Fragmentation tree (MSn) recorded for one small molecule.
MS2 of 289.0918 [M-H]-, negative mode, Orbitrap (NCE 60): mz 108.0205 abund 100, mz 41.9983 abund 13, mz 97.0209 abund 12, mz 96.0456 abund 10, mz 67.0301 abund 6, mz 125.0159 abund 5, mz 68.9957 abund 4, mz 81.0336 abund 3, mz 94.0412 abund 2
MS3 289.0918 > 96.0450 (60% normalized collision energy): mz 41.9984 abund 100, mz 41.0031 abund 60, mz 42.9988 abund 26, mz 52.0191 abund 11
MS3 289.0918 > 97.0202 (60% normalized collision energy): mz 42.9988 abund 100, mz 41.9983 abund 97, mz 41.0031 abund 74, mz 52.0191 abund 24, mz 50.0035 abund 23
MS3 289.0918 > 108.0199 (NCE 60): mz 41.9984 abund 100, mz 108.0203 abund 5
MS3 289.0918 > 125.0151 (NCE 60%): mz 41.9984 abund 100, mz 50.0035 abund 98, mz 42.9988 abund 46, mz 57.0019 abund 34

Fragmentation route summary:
C11H12F3N4O2- -(C6H6F3N3O)-> C5H6NO-
C11H12F3N4O2- -(C7H10F3NO)-> C4H2N3O-
Elemental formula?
C11H13F3N4O2
Resolved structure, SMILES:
O=C1CCCC(C(=O)Nc2cnn(CC(F)(F)F)c2)N1
